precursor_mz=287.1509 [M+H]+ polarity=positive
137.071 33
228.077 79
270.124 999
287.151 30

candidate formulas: C15H18N4O2 (+2.3 ppm), C11H23FO7 (+2.9 ppm), C14H23ClN2O2 (-4.1 ppm); 11 CHNOPSFCl formulas within 5 ppm
formula: C15H18N4O2
precursor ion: C15H19N4O2+
fragments: 270.124 C15H16N3O2+; 228.077 C12H10N3O2+; 137.071 C7H9N2O+
smiles: Cc1ccc(C(N)=O)cc1NC(=O)c1cnn(C(C)C)c1
instrument: Orbitrap ID-X
collision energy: NCE 20
